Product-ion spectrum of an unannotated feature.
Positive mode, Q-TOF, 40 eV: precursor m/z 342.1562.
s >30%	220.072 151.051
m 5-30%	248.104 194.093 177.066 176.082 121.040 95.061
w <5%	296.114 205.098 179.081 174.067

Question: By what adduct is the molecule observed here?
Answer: [M+H]+
Question: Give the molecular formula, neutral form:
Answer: C17H19N5O3
Question: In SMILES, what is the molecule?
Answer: CCOC(=O)c1ccc(N2CC(NC(=O)Nc3cccnc3)C2)nc1
